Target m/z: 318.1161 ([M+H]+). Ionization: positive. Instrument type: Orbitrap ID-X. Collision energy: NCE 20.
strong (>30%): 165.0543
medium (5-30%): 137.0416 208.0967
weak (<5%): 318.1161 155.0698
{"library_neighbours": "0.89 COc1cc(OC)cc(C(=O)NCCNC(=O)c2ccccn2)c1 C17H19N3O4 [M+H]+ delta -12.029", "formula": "C17H19NO3S", "rdbe": "9", "smiles": "COc1cc(OC)cc(C(=O)NCCSc2ccccc2)c1"}
